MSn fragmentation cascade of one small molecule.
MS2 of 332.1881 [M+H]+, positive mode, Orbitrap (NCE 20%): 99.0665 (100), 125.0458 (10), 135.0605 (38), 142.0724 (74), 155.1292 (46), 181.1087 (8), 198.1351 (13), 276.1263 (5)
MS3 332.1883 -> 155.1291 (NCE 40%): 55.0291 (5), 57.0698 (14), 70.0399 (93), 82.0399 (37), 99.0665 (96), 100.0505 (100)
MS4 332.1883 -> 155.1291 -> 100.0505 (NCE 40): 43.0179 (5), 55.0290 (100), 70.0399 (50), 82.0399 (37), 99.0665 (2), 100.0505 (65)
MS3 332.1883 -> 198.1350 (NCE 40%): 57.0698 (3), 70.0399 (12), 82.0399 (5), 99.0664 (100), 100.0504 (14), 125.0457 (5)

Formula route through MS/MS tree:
C17H23FN5O+ -(C10H8FNO)-> C7H15N4+
C17H23FN5O+ -(C9H7F)-> C8H16N5O+
- Formula: C17H22FN5O
- 2D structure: CC(C)(C)n1ncnc1CNC(=O)NC1CCc2cc(F)ccc21
